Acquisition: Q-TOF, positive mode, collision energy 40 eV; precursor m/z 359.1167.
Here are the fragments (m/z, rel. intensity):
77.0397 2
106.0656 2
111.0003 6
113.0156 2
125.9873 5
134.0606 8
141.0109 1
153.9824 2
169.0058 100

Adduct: [M+H]+
Precursor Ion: C19H20ClN2O3+
Fragments: 169.0058 C8H6ClO2+, 134.0606 C8H8NO+, 125.9873 C6H3ClO+, 111.0003 C6H4Cl+
Formula: C19H19ClN2O3
Rdbe: 11
Smiles: C1CC1N(Cc1cccc(C(N)=O)c1)C(=O)c1ccc(Cl)cc1OC
